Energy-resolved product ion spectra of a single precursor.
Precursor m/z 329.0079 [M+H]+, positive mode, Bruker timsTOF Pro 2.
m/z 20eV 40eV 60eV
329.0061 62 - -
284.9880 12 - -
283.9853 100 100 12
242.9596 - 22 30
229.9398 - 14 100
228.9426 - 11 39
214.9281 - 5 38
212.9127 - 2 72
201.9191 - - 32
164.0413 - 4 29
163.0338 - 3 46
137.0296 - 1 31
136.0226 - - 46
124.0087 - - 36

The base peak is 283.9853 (C10H11BrN3S+) when the collision energy is low and 229.9398 (C6H5BrN3S+) when it is high.
Fragments	283.9853 C10H11BrN3S+, 229.9398 C6H5BrN3S+, 214.9281 C6H4BrN2S+, 212.9127 C6H2BrN2S+
Formula	C11H13BrN4OS
Smiles	N(c1ncnc2cc(Br)sc12)C(C(N)=O)C(C)C
